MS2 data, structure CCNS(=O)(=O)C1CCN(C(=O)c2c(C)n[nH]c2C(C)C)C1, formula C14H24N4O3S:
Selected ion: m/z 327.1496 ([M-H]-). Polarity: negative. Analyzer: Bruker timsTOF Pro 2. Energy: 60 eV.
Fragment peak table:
63.964 954 O2S-
64.971 623 HO2S-
88.995 32
91.981 49 CH2NO2S-
107.004 148
107.060 30 C6H7N2-
108.012 999 C2H6NO2S-
108.068 43
123.092 210 C7H11N2-
133.065 32
